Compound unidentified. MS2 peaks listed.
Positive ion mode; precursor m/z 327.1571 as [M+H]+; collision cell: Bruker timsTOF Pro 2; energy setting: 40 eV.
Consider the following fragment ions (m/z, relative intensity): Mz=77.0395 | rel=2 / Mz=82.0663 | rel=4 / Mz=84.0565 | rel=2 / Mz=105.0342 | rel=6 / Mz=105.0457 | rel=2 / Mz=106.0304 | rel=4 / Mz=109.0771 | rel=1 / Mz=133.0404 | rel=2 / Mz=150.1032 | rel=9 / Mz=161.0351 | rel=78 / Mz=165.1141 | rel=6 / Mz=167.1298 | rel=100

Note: [M+H]+ assumed; M = 327.1571 - 1.0073 = 326.1498 Da.
Taking C16H18N6O2 from the 48 candidates at 10 ppm (+2.1 ppm error, RDBE 11).
Interpretation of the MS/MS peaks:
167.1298 C8H15N4+, loss of C8H4N2O2
165.1141 C8H13N4+, loss of C8H6N2O2
161.0351 C8H5N2O2+, loss of C8H14N4
150.1032 C8H12N3+, loss of C8H7N3O2
82.0663 C5H8N+, loss of C11H11N5O2
Substructures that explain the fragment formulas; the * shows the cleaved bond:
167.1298 *N1CCC(c2nncn2C)CC1
165.1141 *N1CCC(c2nncn2C)CC1
161.0351 *C(=O)c1cc(-c2ccco2)[nH]n1
150.1032 *CCC(CC*)c1nncn1C
Confirmed: Cn1cnnc1C1CCN(C(=O)c2cc(-c3ccco3)[nH]n2)CC1 (C16H18N6O2).
